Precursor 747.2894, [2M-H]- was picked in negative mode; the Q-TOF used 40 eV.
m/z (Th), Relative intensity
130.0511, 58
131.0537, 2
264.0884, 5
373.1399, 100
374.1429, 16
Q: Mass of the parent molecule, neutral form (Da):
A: 374.1478
Q: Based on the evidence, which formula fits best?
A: C19H22N2O6
Q: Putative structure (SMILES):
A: Cc1noc(C)c1COc1ccc(CC(=O)N2CCOC(C(=O)O)C2)cc1
